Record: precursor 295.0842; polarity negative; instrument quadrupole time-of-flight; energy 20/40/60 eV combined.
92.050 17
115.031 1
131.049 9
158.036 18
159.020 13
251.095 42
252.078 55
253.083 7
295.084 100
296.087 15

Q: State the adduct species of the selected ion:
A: [M-H]-
Q: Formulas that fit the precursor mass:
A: C15H12N4O3 (+1.8 ppm), C9H13N8O2P (+5.3 ppm), C10H18FN2O5P (-7.6 ppm); 40 CHNOPSFCl formulas within 10 ppm
Q: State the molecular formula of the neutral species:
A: C15H12N4O3
Q: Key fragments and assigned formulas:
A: 251.095 C14H11N4O-, 158.036 C8H4N3O-, 92.050 C6H6N-
Q: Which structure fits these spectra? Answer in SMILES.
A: Cc1ccc(C(=O)Nc2ccc(-c3noc(=O)[nH]3)cc2)cn1
